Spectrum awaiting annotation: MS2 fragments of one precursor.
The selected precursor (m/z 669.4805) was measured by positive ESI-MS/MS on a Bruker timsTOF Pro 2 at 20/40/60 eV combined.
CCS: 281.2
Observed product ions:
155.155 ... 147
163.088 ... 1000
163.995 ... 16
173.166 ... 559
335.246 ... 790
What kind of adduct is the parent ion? [2M+H]+. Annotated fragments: 335.246 C18H31N4O2+; 173.166 C9H21N2O+; 163.088 C9H11N2O+. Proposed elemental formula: C18H30N4O2. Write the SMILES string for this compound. Cc1cc(C)c(NC(=O)N2CCN(CC(C)(C)O)C(C)C2)c(C)n1.
